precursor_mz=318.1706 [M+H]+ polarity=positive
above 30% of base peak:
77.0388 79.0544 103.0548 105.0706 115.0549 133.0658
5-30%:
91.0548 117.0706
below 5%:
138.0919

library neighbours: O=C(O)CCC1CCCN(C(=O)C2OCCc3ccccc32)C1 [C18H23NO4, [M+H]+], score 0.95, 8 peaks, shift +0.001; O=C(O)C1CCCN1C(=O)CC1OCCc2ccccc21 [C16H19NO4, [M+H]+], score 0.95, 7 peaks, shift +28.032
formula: C18H23NO4
fragments: 133.0658 C9H9O+; 105.0706 C8H9+; 79.0544 C6H7+
smiles: O=C(O)CCC1CCCCN1C(=O)C1OCCc2ccccc21
name: 3-[1-(3,4-dihydro-1H-2-benzopyran-1-carbonyl)piperidin-2-yl]propanoic acid
instrument: Bruker timsTOF Pro 2
collision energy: 60 eV
ccs: 169.9
